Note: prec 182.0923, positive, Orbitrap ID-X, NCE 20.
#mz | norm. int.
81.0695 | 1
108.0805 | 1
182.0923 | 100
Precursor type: [M+H]+
Formula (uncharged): C8H11N3O2
Ion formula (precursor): C8H12N3O2+
What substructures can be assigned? carboxylic acid
Give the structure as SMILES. O=C(O)Cn1nnc2c1CCCC2
